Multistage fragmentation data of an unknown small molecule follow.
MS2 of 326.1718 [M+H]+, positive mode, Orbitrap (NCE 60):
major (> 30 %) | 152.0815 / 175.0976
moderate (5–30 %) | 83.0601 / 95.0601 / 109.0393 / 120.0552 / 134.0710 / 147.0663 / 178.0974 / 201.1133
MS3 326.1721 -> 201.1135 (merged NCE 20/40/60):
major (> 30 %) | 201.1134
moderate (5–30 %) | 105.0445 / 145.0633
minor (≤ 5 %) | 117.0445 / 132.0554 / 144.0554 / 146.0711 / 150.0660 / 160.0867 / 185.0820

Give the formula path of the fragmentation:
C16H20N7O+ -(C5H7N3O)-> C11H13N4+
FORMULA	C16H19N7O
SMILES	COc1ccnc(N2CCN(c3nccn4nc(C)cc34)CC2)n1
NAME	4-methoxy-2-(4-{2-methylpyrazolo[1,5-a]pyrazin-4-yl}piperazin-1-yl)pyrimidine
